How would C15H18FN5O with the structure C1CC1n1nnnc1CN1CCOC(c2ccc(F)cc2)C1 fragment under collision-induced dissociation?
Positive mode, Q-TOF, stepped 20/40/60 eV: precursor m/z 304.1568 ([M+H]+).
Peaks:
103.0553=6
109.0458=17 (C7H6F+)
123.0617=7 (C8H8F+)
135.0551=9
136.0570=6 (C8H7FN+)
148.0570=4 (C9H7FN+)
164.0879=17 (C10H11FN+)
194.0985=100 (C11H13FNO+)
Ion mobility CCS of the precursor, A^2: 175.9
